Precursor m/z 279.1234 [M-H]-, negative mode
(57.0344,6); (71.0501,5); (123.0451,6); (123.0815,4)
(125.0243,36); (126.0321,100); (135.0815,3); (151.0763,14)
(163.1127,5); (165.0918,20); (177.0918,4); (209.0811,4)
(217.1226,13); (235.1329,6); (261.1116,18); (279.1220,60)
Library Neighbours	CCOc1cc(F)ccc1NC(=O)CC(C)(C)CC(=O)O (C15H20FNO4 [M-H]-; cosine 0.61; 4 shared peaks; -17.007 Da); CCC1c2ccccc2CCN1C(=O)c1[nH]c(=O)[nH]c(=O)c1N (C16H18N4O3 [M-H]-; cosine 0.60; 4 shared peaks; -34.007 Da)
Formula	C15H20O5
Precursor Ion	C15H19O5-
Neutral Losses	CO2 (carbon dioxide) to 235.1329
Class	Lipids and lipid-like molecules > Prenol lipids > Terpene lactones
Np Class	Terpenoids; Sesquiterpenoids; Germacrane sesquiterpenoids
Smiles	CC1=C2CC3OC3(C)CCC3OC3(C)CC2(O)OC1=O
Main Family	Apiaceae
Instrument	Orbitrap ID-X
Collision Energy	NCE 15%
